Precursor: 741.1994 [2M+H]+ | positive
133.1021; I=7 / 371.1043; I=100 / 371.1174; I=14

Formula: C17H17F3N2O2S
Smiles: Cc1c(C(=O)N2C3CCC2CC(O)C3)sc2nc(C(F)(F)F)ccc12
Name: 8-[3-methyl-6-(trifluoromethyl)thieno[2,3-b]pyridine-2-carbonyl]-8-azabicyclo[3.2.1]octan-3-ol
Instrument: Bruker timsTOF Pro 2
Collision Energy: stepped 20/40 eV
Ccs: 253.6
